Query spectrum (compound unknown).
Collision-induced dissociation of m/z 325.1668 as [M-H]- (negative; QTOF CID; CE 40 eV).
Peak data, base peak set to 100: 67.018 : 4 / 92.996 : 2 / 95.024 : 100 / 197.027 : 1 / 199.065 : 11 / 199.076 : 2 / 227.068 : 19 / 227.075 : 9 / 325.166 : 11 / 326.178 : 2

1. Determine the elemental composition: C18H22N4O2
2. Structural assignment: CC1CCCN(Cc2ccc(NC(=O)c3ccc(=O)[nH]n3)cc2)C1
3. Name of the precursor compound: N-{4-[(3-methylpiperidin-1-yl)methyl]phenyl}-6-oxo-1,6-dihydropyridazine-3-carboxamide
